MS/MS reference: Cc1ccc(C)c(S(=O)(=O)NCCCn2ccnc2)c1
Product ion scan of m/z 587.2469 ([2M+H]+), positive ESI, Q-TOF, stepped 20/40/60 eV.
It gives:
[105.0713 13 [C8H9+]; 174.1287 3; 174.1313 3; 294.1270 100 [C14H20N3O2S+]]
Ion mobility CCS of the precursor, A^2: 235.0
